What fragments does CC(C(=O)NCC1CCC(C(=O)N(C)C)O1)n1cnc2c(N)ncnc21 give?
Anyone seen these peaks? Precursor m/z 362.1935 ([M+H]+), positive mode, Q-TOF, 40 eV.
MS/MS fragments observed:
+, up to 5% at m/z 72.0457 102.0562 110.0970 128.1075 145.0516 207.0995.
++, 5 to 30% at m/z 136.0629 138.0922 156.1028 190.0731 289.1416 362.1940.
+++, over 30% at m/z 162.0780.
CCS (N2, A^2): 186.8
